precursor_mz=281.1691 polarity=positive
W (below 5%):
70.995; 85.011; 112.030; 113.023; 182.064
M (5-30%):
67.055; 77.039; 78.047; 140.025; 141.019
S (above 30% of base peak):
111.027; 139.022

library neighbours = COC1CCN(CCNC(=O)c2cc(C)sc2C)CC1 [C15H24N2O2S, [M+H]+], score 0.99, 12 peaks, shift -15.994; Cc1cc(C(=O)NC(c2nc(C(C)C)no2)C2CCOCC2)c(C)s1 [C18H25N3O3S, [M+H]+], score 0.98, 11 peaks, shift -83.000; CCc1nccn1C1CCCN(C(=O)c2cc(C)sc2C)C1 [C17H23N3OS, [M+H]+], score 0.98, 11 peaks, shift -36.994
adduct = [M+H]+
formula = C15H24N2OS
precursor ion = C15H25N2OS+
fragments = 139.022 C7H7OS+, 111.027 C6H7S+, 67.055 C5H7+
smiles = Cc1cc(C(=O)NCCN2CCCCCC2)c(C)s1
name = N-[2-(azepan-1-yl)ethyl]-2,5-dimethylthiophene-3-carboxamide
instrument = Bruker timsTOF Pro 2
collision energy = 60 eV
ccs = 168.8
